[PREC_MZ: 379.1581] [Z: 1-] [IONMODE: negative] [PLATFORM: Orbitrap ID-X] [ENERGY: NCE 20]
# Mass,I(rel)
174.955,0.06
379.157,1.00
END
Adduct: [M-H]-
Formula: C20H28O5S
